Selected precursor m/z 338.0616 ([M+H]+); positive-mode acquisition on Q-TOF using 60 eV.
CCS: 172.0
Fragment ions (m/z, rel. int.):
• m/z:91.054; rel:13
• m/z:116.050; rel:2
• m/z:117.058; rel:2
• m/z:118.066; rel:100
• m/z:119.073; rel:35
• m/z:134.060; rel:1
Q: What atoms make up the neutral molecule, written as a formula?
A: C16H16ClNO3S
Q: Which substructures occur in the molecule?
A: aniline nitrogen; sulfonamide; benzene ring; aryl chloride
Q: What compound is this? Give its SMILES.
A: CCOc1ccc(Cl)cc1S(=O)(=O)N1CCc2ccccc21
Q: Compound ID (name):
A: 1-(5-chloro-2-ethoxybenzenesulfonyl)-2,3-dihydro-1H-indole
